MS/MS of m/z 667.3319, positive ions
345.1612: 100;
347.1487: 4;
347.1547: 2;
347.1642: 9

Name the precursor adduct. [2M+Na]+. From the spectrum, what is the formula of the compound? C17H26N2O2S. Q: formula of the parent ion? C34H52N4NaO4S2+. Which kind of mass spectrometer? Bruker timsTOF Pro 2. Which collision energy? 20 eV. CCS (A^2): 255.8.
